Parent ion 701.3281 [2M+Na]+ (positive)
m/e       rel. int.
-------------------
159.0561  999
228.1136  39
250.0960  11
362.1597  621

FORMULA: C18H21N5O2
FRAGMENTS: 362.1597 C18H21N5NaO2+; 228.1136 C13H14N3O+; 159.0561 C9H7N2O+
SMILES: Cc1nc(C(=O)N2CCCC2c2noc(C(C)C)n2)c2ccccn12
NAME: 3-(1-{3-methylimidazo[1,5-a]pyridine-1-carbonyl}pyrrolidin-2-yl)-5-(propan-2-yl)-1,2,4-oxadiazole
INSTRUMENT: Bruker timsTOF Pro 2
COLLISION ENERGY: 60 eV
CCS: 255.6
